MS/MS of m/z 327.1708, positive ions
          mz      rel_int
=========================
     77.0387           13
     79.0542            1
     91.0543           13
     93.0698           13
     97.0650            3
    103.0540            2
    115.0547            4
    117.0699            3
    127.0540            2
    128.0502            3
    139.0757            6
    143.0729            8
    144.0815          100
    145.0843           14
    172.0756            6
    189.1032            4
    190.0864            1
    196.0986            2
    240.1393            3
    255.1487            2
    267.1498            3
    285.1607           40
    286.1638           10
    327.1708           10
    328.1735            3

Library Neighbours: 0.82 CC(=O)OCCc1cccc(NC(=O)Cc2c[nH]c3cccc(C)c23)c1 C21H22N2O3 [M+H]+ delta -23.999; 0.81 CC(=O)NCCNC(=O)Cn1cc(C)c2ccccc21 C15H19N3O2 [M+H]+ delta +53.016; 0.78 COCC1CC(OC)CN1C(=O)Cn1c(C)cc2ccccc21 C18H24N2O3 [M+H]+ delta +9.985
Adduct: [M+H-NH3]+
Candidate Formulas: C19H25N3O3 (+1.4 ppm), C16H26FN3O4 (-1.9 ppm), C19H28ClF2N (+6.5 ppm), C14H31FNO5P (-6.7 ppm); 39 CHNOPSFCl formulas within 10 ppm
Formula: C19H25N3O3
Fragments: 285.1607 C17H21N2O2+, 144.0815 C10H10N+, 91.0543 C7H7+
Groups: amide, benzene ring, indole
Smiles: Cc1cn(CC(=O)NC(CC(N)=O)C2CCOCC2)c2ccccc12
Instrument: Bruker timsTOF Pro 2
Collision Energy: stepped 20/40/60 eV
Ccs: 170.5
